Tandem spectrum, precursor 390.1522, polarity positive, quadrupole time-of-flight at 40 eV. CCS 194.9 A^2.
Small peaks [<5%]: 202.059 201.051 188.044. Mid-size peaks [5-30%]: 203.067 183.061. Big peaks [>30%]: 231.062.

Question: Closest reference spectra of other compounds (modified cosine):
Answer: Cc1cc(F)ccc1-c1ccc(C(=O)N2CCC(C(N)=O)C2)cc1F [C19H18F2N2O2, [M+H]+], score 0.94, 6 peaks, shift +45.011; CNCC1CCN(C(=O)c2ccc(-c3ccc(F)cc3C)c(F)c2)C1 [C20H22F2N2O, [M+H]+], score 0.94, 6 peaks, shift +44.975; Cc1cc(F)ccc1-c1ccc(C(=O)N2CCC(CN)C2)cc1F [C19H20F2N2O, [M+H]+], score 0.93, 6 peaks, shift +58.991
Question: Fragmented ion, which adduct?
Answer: [M+H]+
Question: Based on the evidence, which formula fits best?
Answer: C21H21F2NO4
Question: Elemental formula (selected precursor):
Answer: C21H22F2NO4+
Question: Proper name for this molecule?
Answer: 2-(1-{2,4'-difluoro-2'-methyl-[1,1'-biphenyl]-4-yl}-N-(oxan-4-yl)formamido)acetic acid
Question: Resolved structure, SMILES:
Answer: Cc1cc(F)ccc1-c1ccc(C(=O)N(CC(=O)O)C2CCOCC2)cc1F
